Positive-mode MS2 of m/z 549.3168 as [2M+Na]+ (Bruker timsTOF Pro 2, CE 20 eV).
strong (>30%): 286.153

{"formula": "C14H21N3O2", "fragments": "286.153 C14H21N3NaO2+", "rdbe": "6"}
